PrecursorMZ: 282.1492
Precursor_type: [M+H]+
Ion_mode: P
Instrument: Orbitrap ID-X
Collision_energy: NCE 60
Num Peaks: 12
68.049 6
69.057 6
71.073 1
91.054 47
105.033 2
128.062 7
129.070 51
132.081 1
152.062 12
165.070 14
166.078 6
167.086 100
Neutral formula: C18H19NO2. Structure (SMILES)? O=C(O)C(c1ccccc1)(c1ccccc1)C1CCNC1.
